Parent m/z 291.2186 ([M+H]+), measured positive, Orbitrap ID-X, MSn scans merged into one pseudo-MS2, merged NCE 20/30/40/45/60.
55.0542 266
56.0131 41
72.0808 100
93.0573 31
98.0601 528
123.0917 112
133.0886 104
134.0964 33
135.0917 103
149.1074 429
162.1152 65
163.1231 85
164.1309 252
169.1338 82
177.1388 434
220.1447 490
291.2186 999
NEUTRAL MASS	290.2107
FORMULA	C16H26N4O
FRAGMENTS	220.1447 C12H18N3O+; 177.1388 C11H17N2+; 98.0601 C5H8NO+
SMILES	CN(C)c1ccc(C(C)(C)CNC(=O)N2CCCC2)cn1
